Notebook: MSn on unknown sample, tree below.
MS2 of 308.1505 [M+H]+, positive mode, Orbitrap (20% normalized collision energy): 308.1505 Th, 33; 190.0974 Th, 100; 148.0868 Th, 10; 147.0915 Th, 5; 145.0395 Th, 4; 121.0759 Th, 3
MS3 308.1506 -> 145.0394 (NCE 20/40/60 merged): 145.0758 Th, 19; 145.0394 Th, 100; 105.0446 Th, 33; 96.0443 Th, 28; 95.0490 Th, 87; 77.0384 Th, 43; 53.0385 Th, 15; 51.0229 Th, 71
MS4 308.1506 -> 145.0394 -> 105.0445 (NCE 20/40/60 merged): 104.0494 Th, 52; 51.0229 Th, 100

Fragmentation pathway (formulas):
C17H18N5O+ -(C9H13N3)-> C8H5N2O+ -(C2O)-> C6H5N2+
What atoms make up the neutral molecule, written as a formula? C17H17N5O
Deduced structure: c1(N2CCN(c3nc(-c4ccccc4)no3)CC2)ccccn1
Give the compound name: 1-(3-PHENYL-1,2,4-OXADIAZOL-5-YL)-4-(PYRIDIN-2-YL)PIPERAZINE
